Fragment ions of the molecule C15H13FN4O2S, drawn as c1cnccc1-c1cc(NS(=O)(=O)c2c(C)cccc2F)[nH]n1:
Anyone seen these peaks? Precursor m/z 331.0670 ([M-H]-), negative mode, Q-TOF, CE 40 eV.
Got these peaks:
# S [above 30% of base peak]
109.046 [C7H6F-]
# M [5-30%]
89.040 [C7H5-],173.008 [C7H6FO2S-]
# W [below 5%]
311.061 [C15H11N4O2S-]
Ion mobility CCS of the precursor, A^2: 175.4
